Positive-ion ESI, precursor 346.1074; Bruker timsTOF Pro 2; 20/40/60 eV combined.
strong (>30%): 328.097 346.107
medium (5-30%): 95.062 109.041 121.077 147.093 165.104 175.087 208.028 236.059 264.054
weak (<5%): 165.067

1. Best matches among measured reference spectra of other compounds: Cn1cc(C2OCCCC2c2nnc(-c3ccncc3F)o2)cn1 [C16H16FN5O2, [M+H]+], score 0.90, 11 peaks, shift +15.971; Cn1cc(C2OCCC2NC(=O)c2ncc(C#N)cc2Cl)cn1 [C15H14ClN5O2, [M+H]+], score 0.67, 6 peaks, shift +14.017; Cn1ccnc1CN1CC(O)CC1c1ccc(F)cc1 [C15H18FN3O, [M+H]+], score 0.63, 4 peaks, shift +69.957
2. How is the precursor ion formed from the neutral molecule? [M+H]+
3. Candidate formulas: C12H17FN5O4P (-0.3 ppm), C16H16ClN5O2 (+2.5 ppm), C15H17F2NO6 (-6.6 ppm), C14H15ClF3N5 (+9.6 ppm); 79 CHNOPSFCl formulas within 10 ppm
4. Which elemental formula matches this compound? C16H16ClN5O2
5. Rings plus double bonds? 11
6. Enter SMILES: Cn1cc(C2OCCCC2c2nnc(-c3ccncc3Cl)o2)cn1
7. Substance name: 3-chloro-4-{5-[(2R,3R)-2-(1-methyl-1H-pyrazol-4-yl)oxan-3-yl]-1,3,4-oxadiazol-2-yl}pyridine
